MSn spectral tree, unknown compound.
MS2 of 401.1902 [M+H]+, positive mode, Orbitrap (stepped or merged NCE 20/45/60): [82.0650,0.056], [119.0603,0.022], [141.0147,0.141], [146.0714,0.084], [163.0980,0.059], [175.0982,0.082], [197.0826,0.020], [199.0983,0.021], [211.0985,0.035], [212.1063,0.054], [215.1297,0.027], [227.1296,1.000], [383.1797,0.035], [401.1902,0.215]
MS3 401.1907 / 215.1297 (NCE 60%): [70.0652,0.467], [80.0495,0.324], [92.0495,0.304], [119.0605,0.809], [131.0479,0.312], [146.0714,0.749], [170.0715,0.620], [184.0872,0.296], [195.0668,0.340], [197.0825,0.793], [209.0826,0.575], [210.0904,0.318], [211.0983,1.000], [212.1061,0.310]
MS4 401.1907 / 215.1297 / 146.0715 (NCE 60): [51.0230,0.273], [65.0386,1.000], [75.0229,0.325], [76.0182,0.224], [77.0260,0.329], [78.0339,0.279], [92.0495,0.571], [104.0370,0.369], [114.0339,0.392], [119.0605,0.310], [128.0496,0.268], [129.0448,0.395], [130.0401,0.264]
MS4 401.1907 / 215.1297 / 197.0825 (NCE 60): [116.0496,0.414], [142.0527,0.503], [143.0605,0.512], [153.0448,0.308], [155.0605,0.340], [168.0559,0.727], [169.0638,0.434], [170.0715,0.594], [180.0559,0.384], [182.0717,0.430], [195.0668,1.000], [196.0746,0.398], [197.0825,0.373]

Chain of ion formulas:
C20H23F2N6O+, minus C8H8F2N2O gives C12H15N4+, minus C4H7N gives C8H8N3+
C20H23F2N6O+, minus C8H8F2N2O gives C12H15N4+, minus CH6 gives C11H9N4+
Best-fit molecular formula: C20H22F2N6O
Suggested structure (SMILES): CCc1c[nH]c2ncnc(N3CCC(N)(CNC(=O)c4ccc(F)cc4F)C3)c12
